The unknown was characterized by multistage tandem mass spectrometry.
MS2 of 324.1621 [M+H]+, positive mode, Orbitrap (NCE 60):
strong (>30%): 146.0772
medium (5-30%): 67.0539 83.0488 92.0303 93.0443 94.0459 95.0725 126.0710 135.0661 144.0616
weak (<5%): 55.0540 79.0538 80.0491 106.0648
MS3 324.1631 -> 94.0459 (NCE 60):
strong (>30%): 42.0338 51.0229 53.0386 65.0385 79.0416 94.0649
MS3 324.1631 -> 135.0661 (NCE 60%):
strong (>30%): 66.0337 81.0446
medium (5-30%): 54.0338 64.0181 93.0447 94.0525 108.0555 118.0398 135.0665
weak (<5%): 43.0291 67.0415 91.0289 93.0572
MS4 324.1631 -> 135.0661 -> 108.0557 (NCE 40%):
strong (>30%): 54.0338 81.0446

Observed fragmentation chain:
C15H20F2N5O+ -(C12H14N4O)-> C3H6F2N+
C15H20F2N5O+ -(C9H13F2NO)-> C6H7N4+ -(CHN)-> C5H6N3+
What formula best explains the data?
C15H19F2N5O
Give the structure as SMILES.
Cc1cncnc1-c1noc(CC2CCN(CC(F)F)CC2)n1
